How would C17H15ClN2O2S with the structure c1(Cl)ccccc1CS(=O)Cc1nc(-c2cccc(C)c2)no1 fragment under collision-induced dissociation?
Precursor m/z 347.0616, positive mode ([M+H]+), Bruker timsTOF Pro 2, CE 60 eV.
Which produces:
#mass/charge|Abundance|Ion
132.069|2|C8H8N2+
125.016|100|C7H6Cl+
99.001|9|C3H3N2S+
89.040|14|C7H5+
